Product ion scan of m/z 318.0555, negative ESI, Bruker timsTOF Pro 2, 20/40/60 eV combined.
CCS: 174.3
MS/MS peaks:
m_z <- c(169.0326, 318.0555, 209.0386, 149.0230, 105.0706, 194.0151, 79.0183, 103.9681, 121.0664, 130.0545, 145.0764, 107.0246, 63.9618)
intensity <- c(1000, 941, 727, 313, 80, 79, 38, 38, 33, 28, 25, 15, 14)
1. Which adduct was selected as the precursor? [M-H]-
2. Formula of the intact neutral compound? C14H13N3O4S
3. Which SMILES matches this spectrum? CCc1cccc(S(=O)(=O)Nc2nnc(-c3ccco3)o2)c1
